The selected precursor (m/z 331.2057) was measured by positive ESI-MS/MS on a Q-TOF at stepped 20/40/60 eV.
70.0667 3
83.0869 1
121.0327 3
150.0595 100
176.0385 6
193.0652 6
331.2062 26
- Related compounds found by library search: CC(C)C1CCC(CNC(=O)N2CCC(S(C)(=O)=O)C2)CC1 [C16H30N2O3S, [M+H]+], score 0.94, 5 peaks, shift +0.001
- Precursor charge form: [M+H]+
- Chemical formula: C16H30N2O3S
- Main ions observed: 176.0385 C6H10NO3S+; 150.0595 C5H12NO2S+; 70.0667 C4H8N+
- Characteristic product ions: 70.0667 = pyrrolinium (proline/pyrrolidine immonium)
- Predicted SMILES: CCC1(CC)CCC(NC(=O)N2CCC(S(C)(=O)=O)C2)CC1
- Structure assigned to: N-(4,4-diethylcyclohexyl)-3-methanesulfonylpyrrolidine-1-carboxamide
